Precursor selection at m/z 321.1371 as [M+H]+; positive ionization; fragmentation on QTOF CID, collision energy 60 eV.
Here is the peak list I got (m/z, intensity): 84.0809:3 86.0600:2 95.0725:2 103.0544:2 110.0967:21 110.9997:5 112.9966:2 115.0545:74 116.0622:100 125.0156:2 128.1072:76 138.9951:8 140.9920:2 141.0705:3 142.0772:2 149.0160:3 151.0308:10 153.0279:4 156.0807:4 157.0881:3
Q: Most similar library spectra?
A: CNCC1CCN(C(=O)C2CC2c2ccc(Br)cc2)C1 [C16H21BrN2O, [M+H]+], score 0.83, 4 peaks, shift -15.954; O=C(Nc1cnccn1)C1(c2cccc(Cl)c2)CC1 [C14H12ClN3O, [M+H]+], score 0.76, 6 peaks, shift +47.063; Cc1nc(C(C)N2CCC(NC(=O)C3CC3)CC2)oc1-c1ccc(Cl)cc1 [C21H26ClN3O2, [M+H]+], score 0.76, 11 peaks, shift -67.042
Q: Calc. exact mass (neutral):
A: 320.1292
Q: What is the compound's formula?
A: C17H21ClN2O2
Q: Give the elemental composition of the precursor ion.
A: C17H22ClN2O2+
Q: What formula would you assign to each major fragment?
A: 156.0807 C11H10N+; 128.1072 C7H14NO+; 110.9997 C6H4Cl+; 110.0967 C7H12N+
Q: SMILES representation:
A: Cc1nc(C(C)N2CC(C)C(O)C2)oc1-c1ccc(Cl)cc1
